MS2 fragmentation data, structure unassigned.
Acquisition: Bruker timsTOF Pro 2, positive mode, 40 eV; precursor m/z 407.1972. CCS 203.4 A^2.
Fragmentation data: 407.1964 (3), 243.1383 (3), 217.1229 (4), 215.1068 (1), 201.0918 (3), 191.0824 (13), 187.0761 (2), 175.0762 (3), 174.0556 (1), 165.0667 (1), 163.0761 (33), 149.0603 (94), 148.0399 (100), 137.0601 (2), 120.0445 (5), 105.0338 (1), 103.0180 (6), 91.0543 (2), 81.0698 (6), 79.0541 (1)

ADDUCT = [M+H]+
FORMULA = C24H26N2O4
SMILES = CC1c2cc3c(cc2C2(CCCC2)CN1C(=O)c1ccc(C(N)=O)cc1)OCCO3
